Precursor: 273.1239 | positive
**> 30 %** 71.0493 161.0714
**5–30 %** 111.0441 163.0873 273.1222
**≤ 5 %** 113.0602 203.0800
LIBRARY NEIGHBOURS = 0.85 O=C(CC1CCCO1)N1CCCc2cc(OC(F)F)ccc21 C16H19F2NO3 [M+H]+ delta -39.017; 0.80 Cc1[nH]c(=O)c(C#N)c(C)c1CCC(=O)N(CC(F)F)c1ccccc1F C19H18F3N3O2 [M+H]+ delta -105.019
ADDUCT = [M+H]+
CANDIDATE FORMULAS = C7H18ClFN6O2 (+0.9 ppm), C15H16N2O3 (+2.0 ppm), C12H23ClF2S (-4.0 ppm), C9H17N6O2P (+5.7 ppm); 27 CHNOPSFCl formulas within 10 ppm
FORMULA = C15H16N2O3
PRECURSOR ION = C15H17N2O3+
SMILES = c1cc2c(cc1-c1noc(CC3CCCO3)n1)CCO2
INSTRUMENT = Bruker timsTOF Pro 2
COLLISION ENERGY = 20 eV
CCS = 166.9
